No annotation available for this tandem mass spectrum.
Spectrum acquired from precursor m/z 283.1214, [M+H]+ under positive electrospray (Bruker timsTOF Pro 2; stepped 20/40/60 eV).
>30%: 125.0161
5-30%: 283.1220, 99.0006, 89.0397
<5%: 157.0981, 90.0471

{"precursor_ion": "C14H20ClN2O2+", "fragments": "125.0161 C7H6Cl+; 90.0471 C7H6+; 89.0397 C7H5+", "diagnostic_ions": "125.0161 = chlorobenzyl", "formula": "C14H19ClN2O2", "rdbe": "6", "smiles": "CC1CNCCN1C(=O)COCc1ccccc1Cl"}
